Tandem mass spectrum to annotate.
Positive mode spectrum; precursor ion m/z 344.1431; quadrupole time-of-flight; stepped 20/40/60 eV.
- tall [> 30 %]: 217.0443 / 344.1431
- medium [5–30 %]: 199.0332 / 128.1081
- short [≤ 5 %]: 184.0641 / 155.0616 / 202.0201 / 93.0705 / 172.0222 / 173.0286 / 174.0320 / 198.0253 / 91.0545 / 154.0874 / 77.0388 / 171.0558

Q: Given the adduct [M+H]+, what is the neutral mass? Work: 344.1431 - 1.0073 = 343.1358 Da.
58 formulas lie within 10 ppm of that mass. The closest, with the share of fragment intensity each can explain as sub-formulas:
C18H21N3O2S +1.1 ppm, 100%
C20H22ClNO2 +5.6 ppm, 97%
C19H22NO3P +6.1 ppm, 97%
C9H20F2N7O3P +7.3 ppm, 99%
Given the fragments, C18H21N3O2S is the most plausible formula (+1.1 ppm; RDBE 10).
Formulas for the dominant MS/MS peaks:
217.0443 C11H9N2OS+, loss of C7H13NO
199.0332 C11H7N2S+, loss of C7H15NO2
184.0641 C11H8N2O+, loss of C7H14NOS
128.1081 C7H14NO+, loss of C11H8N2OS
Fragment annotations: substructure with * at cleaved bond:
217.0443 *C(=O)Nc1cccnc1-c1csc(C)c1
128.1081 *N1C2CCC1CC(O)C2
Name: 3-hydroxy-N-[2-(5-methylthiophen-3-yl)pyridin-3-yl]-8-azabicyclo[3.2.1]octane-8-carboxamide; Formula: C18H21N3O2S; SMILES: Cc1cc(-c2ncccc2NC(=O)N2C3CCC2CC(O)C3)cs1
